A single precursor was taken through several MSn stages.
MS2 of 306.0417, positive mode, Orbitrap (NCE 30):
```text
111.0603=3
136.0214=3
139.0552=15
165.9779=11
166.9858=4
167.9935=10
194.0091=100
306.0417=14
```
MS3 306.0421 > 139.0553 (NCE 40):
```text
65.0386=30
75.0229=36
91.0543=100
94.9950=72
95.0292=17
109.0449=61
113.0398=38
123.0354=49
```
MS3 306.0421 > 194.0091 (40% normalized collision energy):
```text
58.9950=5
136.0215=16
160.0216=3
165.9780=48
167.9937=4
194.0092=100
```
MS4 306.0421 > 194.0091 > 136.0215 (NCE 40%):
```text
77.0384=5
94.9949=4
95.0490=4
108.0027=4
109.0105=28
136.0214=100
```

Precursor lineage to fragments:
C15H13FNOS2+ -(C7H5NS2)-> C8H8FO+
C15H13FNOS2+ -(C6H5FO)-> C9H8NS2+ -(C2H2S)-> C7H6NS+
Q: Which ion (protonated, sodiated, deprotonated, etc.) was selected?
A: [M+H]+
Q: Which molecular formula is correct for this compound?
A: C15H12FNOS2
Q: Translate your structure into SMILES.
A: c1ccc2sc(SCCOc3ccccc3F)nc2c1
